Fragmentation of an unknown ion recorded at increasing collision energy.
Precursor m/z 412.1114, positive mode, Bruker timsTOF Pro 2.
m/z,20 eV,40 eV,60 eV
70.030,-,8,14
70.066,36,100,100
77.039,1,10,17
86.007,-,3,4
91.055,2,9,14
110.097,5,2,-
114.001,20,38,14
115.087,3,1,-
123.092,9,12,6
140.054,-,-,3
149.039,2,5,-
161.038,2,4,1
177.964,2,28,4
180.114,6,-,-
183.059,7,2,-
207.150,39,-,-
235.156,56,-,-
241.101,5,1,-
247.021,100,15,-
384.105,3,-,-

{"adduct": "[M+H]+", "fragments": "235.156 C12H19N4O+, 207.150 C12H19N2O+, 177.964 C4H4NO3S2+, 123.092 C7H11N2+, 114.001 C4H4NOS+, 91.055 C7H7+, 77.039 C6H5+, 70.066 C4H8N+", "formula": "C16H21N5O4S2", "smiles": "s1c(S(=O)(=O)N2CCCC2C(=O)NCCC2(CCC#C)N=N2)c(C)[nH]c1=O"}
